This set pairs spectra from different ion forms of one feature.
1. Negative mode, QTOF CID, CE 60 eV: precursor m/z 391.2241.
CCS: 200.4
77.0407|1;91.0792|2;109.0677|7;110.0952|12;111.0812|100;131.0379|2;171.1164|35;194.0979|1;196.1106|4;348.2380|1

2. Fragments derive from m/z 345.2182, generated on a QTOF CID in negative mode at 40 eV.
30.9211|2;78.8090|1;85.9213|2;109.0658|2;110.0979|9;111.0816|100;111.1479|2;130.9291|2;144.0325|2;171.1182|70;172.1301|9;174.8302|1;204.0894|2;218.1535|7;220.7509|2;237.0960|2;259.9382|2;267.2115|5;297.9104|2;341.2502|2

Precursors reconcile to 346.2259 from 391.2241 as [M+HCOO]-; 346.2255 from 345.2182 as [M-H]-.
1. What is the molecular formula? C20H30N2O3
2. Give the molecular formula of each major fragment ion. from the [M-H]- precursor, 218.1535 C14H20NO-, 171.1182 C13H15-, 111.0816 C7H11O-, 110.0979 C7H12N-
3. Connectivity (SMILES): O=C(NC1CCOCC1)NC(c1ccccc1)C1(CO)CCCCC1
4. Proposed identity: 1-{[1-(hydroxymethyl)cyclohexyl](phenyl)methyl}-3-(oxan-4-yl)urea
